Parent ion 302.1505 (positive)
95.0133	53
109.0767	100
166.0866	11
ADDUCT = [M+H]+
FORMULA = C16H19N3O3
SMILES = Cc1cc(NC(=O)C(NC(=O)c2ccco2)C(C)C)ccn1
INSTRUMENT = Bruker timsTOF Pro 2
COLLISION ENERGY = 40 eV
CCS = 176.4
